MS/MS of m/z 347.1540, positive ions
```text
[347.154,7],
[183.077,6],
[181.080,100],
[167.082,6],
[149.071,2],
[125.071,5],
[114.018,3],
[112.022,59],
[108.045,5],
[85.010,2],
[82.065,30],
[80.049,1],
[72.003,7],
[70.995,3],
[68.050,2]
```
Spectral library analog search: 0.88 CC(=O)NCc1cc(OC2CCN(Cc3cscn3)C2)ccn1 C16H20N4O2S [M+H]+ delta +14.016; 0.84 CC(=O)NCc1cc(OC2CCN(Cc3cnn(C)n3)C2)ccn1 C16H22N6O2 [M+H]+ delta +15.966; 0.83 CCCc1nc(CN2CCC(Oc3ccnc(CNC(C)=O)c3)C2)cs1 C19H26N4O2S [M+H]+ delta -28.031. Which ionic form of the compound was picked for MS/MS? [M+H]+. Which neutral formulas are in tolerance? C17H22N4O2S (+1.1 ppm), C16H27ClN2O2S (-4.2 ppm), C10H27N4O5PS (+7.9 ppm), C13H24F2O8 (+8.1 ppm), C9H23FN6O5S (+9.4 ppm); 68 CHNOPSFCl formulas within 10 ppm. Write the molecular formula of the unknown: C17H22N4O2S. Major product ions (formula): 181.080 C9H13N2S+, 167.082 C8H11N2O2+, 125.071 C6H9N2O+, 112.022 C5H6NS+, 108.045 C6H6NO+, 82.065 C5H8N+. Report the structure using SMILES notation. CC(=O)NCc1cc(OC2CCN(Cc3nc(C)cs3)C2)ccn1. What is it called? N-{[4-({1-[(4-methyl-1,3-thiazol-2-yl)methyl]pyrrolidin-3-yl}oxy)pyridin-2-yl]methyl}acetamide. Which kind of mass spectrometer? Bruker timsTOF Pro 2. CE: stepped 20/40/60 eV. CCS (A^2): 180.5.
